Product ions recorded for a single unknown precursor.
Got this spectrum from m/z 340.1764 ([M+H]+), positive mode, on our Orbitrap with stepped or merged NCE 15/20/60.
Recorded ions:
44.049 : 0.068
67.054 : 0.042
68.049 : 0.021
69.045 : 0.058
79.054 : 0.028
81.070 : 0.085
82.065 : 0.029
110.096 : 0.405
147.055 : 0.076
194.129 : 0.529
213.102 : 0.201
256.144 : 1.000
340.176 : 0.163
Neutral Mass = 339.1695
Formula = C18H21N5O2
Smiles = Cc1noc(CN2CCC(Cn3cnc4ccccc4c3=O)CC2)n1
